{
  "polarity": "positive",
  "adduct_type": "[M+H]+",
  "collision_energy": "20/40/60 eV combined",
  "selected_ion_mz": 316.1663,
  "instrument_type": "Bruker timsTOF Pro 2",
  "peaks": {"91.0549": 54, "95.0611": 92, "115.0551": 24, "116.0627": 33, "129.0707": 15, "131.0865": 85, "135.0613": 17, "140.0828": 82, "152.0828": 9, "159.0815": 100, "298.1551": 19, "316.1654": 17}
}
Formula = C17H21N3O3
Smiles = Cc1cccc(CC(CNC(=O)C(C)n2cccn2)C(=O)O)c1
